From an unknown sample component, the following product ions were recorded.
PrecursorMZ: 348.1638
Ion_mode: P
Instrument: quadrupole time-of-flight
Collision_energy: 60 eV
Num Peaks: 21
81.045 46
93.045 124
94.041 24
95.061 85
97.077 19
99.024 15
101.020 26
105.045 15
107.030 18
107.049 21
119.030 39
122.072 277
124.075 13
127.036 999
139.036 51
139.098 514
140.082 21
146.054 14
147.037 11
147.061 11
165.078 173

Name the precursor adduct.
[M+H]+
Formula:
C17H19F2N5O
Identify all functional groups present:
urea, benzene ring, pyrimidine, aryl fluoride
Molecular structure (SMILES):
n1ccc(N(C)C)nc1NC(=O)NC1(c2c(F)cccc2F)CCC1
Structure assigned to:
3-[1-(2,6-difluorophenyl)cyclobutyl]-1-[4-(dimethylamino)pyrimidin-2-yl]urea
